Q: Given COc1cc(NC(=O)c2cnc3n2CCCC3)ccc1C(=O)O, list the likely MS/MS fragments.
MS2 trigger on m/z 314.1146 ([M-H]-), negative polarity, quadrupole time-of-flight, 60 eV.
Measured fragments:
91.019 = 6,
93.046 = 4,
107.038 = 13,
118.030 = 11,
119.060 = 4,
121.077 = 76,
134.025 = 100,
145.040 = 3,
172.028 = 4,
173.048 = 4,
183.057 = 9,
184.064 = 9,
196.064 = 4,
211.088 = 19,
213.054 = 5,
225.055 = 13,
226.061 = 10,
239.071 = 6,
254.094 = 56
CCS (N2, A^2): 179.5
